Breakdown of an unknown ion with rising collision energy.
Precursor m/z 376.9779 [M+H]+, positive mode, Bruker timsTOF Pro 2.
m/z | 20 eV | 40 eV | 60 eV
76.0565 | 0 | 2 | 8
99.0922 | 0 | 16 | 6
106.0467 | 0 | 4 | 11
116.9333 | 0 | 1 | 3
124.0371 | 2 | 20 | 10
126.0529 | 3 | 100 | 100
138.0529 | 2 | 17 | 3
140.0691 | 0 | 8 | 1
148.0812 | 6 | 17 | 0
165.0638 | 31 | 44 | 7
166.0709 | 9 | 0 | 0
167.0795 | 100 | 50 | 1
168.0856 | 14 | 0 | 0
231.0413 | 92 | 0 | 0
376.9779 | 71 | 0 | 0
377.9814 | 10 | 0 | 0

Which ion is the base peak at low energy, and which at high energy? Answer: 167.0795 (C6H10F3N2+) and 126.0529 (C4H7F3N+), respectively.
Q: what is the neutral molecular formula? C10H12BrF3N2O3S
Proposed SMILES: o1c(Br)ccc1S(=O)(=O)N1CCN(CC(F)(F)F)CC1
